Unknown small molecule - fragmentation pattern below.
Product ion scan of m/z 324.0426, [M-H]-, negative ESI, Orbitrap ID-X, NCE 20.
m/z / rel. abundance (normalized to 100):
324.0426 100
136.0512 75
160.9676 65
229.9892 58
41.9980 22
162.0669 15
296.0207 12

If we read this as [M-H]-, the neutral should be 324.0426 + 1.0073 = 325.0499 Da.
43 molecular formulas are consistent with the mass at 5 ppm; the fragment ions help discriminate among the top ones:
C10H16ClN3O5S -0.1 ppm, 95%
C9H16N3O6PS +0.4 ppm, 95%
C13H13Cl2N5O +0.5 ppm, 95%
Tie-break: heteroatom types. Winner C13H13Cl2N5O (+0.5 ppm, RDBE 9); runner-up C10H16ClN3O5S needs more element kinds.
Major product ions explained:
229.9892 C8H6Cl2N3O-, loss of C5H6N2
162.0669 C8H8N3O-, loss of C5H4Cl2N2
160.9676 C5H3Cl2N2-, loss of C8H9N3O
136.0512 C6H6N3O-, loss of C7H6Cl2N2
41.9980 CNO-, loss of C12H12Cl2N4; cyanate
The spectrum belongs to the C13H13Cl2N5O compound c1(Cl)cnc(N2CCN(C(=O)c3ccn[nH]3)CC2)c(Cl)c1.
